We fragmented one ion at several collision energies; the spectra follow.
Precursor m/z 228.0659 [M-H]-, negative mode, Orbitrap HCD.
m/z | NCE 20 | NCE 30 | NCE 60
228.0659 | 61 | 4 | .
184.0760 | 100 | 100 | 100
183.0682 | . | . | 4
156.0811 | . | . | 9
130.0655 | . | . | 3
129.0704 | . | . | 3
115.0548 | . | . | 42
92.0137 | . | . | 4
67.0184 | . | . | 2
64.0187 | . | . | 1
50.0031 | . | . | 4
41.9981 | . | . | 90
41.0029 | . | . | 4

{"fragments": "184.0760 C12H10NO-; 41.9981 CNO-", "formula": "C13H11NO3", "name": "6-(3-methylphenyl)-2-oxo-1,2-dihydropyridine-3-carboxylic acid", "smiles": "Cc1cccc(-c2ccc(C(=O)O)c(=O)[nH]2)c1"}
